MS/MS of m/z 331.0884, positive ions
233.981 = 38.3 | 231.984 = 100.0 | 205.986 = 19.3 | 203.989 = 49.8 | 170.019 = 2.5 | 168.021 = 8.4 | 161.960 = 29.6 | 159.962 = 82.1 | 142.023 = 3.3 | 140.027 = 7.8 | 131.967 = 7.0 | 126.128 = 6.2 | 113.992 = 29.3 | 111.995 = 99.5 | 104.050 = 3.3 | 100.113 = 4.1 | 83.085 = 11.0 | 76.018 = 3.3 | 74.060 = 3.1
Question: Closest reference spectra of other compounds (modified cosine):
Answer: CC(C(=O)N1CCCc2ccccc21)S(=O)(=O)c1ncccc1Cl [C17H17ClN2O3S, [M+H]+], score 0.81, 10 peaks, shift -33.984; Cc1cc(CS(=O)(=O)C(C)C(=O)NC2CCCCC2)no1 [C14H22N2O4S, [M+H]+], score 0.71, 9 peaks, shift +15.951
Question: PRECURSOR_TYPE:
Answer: [M+H]+
Question: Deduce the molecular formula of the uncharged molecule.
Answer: C14H19ClN2O3S
Question: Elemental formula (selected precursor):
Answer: C14H20ClN2O3S+
Question: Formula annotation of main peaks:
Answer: 231.984 C8H7ClNO3S+; 203.989 C7H7ClNO2S+; 159.962 C5H3ClNOS+; 131.967 C4H3ClNS+; 126.128 C8H16N+; 111.995 C5H3ClN+; 100.113 C6H14N+; 83.085 C6H11+
Question: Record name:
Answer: 2-[(3-chloropyridin-2-yl)sulfonyl]-N-cyclohexylpropanamide
Question: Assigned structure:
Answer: CC(C(=O)NC1CCCCC1)S(=O)(=O)c1ncccc1Cl
Question: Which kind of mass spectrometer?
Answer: Bruker timsTOF Pro 2
Question: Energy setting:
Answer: 40 eV
Question: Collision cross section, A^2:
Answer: 174.4
